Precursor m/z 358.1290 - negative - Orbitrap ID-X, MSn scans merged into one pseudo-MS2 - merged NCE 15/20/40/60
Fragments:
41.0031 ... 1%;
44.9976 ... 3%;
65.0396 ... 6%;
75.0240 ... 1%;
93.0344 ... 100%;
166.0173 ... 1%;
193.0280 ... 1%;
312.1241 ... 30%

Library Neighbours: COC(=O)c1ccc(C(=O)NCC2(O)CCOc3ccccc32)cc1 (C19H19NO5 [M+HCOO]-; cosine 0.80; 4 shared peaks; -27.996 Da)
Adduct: [M+HCOO]-
Candidate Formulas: C10H23N3O6S (+0.1 ppm), C12H20N5O3P (+1.3 ppm), C18H19NO4 (-2.0 ppm), C9H21FN5O4P (-2.3 ppm); 19 CHNOPSFCl formulas within 5 ppm
Formula: C18H19NO4
Precursor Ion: C19H20NO6-
Fragments: 312.1241 C18H18NO4-, 93.0344 C6H5O-, 65.0396 C5H5-
Rdbe: 10
Smiles: CCOC(=O)c1cccc(NC(=O)CCOc2ccccc2)c1
